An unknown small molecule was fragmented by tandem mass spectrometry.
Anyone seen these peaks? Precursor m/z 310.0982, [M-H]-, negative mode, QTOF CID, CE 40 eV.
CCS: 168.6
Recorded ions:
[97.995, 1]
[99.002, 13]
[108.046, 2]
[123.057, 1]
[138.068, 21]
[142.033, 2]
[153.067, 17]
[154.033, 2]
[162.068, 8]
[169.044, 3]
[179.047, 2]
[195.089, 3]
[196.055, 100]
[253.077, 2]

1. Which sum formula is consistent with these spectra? C12H17N5O3S
2. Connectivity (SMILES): O=C(Nc1nccs1)C1CCCN1C(=O)CNC(=O)NC
